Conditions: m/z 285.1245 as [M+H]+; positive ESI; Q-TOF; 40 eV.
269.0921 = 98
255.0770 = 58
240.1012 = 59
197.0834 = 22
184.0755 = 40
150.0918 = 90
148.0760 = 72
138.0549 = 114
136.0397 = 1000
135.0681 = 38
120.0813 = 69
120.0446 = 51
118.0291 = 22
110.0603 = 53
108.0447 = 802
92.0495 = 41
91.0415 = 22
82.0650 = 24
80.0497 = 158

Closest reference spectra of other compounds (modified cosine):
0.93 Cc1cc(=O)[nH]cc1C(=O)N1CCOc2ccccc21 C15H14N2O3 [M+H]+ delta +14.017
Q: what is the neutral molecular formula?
C16H16N2O3
Q: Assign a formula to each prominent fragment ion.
136.0397 C7H6NO2+; 108.0447 C6H6NO+; 80.0497 C5H6N+
Substructure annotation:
amide, benzene ring, pyridine
Inferred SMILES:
Cc1ccc2c(c1)OCCN2C(=O)c1c[nH]c(=O)cc1C
